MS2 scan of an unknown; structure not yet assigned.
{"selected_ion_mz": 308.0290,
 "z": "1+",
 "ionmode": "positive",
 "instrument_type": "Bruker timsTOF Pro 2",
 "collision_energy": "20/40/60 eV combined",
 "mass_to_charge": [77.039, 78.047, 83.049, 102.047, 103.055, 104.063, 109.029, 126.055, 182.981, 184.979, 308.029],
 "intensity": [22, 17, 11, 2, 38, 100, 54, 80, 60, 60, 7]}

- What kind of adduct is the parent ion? [M+H]+
- Molecular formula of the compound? C14H14BrNO2
- Candidate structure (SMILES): Cc1occc1C(=O)NC(C)c1ccccc1Br
